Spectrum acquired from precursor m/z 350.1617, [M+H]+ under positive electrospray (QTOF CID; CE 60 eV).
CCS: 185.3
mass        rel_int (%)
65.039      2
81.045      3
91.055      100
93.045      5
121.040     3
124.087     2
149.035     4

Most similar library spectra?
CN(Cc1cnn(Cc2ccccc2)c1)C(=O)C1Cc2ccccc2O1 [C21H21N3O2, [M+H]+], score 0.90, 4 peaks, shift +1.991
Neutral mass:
349.1539
Which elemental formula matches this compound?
C19H19N5O2
Peaks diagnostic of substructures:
91.055 = benzyl/tropylium
Identify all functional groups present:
urea, benzene ring, pyridine
Structure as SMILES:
CN(Cc1cnccn1)C(=O)Nc1ccnc(OCc2ccccc2)c1
Compound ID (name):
1-[2-(benzyloxy)pyridin-4-yl]-3-methyl-3-[(pyrazin-2-yl)methyl]urea
